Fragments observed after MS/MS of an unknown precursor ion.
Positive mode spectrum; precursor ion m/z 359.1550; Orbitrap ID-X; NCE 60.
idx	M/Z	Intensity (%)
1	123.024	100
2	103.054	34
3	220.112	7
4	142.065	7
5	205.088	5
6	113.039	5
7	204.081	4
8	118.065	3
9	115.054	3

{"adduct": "[M+H]+", "neutral_mass": "358.1481", "precursor_ion": "C23H20FN2O+", "fragments": "220.112 C16H14N+; 205.088 C15H11N+; 204.081 C15H10N+; 142.065 C10H8N+; 123.024 C7H4FO+; 103.054 C8H7+", "formula": "C23H19FN2O", "smiles": "c1cc(F)ccc1C(=O)NCC(c1ccccc1)c1c[nH]c2ccccc12", "name": "4-fluoro-N-[2-(1H-indol-3-yl)-2-phenylethyl]benzamide"}
